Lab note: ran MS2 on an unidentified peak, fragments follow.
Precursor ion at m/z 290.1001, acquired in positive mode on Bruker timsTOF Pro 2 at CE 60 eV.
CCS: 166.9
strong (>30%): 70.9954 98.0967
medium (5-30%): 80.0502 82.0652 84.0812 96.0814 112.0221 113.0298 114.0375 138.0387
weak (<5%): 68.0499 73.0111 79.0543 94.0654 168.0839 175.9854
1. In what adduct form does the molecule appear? [M+H]+
2. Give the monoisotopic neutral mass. 289.0919
3. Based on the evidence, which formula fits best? C11H19N3O2S2
4. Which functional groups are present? primary amine; sulfonamide; piperidine; thiazole
5. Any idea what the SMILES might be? C1CC(CN)CCN1S(=O)(=O)c1sc(C)nc1C
